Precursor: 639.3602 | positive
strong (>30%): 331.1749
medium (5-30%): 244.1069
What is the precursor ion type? [2M+Na]+
State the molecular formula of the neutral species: C15H24N4O3
Annotated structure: COc1nccnc1CN1CCCC(O)(CC(=O)N(C)C)C1
Instrument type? Bruker timsTOF Pro 2
Energy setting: 40 eV
CCS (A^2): 248.6
